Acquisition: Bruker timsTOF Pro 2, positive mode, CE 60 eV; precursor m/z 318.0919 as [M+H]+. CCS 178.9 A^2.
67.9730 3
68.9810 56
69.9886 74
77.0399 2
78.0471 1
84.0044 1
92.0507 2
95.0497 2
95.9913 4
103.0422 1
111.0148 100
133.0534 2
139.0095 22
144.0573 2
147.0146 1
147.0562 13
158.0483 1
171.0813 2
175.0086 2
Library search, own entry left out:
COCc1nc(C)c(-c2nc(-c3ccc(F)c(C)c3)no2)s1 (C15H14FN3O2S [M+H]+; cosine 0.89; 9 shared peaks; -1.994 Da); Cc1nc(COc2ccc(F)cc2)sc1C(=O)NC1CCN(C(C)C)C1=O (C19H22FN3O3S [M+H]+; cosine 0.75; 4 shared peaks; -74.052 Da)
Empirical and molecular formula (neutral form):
C15H15N3O3S
Formula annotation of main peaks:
147.0562 C8H7N2O+; 111.0148 C5H5NS+; 95.9913 C4H2NS+
Groups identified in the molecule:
methoxy, benzene ring, thiazole
Elucidated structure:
COCc1nc(C)c(-c2nc(-c3ccc(OC)cc3)no2)s1
